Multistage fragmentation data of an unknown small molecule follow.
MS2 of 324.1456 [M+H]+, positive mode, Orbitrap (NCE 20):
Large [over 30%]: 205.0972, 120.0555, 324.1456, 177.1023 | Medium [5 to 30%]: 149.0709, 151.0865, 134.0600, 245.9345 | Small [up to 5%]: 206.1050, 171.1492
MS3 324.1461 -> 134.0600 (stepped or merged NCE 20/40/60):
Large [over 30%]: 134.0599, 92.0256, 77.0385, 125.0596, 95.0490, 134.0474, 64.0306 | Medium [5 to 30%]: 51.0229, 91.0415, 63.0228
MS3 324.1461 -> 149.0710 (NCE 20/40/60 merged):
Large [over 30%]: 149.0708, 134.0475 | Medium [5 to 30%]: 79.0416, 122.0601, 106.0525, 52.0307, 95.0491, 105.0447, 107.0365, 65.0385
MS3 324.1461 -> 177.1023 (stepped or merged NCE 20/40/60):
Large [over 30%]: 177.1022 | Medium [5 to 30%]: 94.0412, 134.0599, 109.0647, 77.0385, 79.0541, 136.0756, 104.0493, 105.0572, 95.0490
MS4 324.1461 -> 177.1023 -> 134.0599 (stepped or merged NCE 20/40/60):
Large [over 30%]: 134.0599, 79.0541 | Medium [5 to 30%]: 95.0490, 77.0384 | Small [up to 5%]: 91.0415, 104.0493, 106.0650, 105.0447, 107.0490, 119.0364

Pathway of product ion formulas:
C17H18N5O2+ -(C9H10N4O)-> C8H8NO+
C17H18N5O2+ -(C9H9N3O)-> C8H9N2O+
C17H18N5O2+ -(C7H5N3O)-> C10H13N2O+ -(C2H5N)-> C8H8NO+
formula: C17H17N5O2
smiles: COc1cccc(C=NNC(=O)C(C)n2nnc3ccccc32)c1
name: 2-(1H-1,2,3-benzotriazol-1-yl)-N'-(3-methoxybenzylidene)propanohydrazide
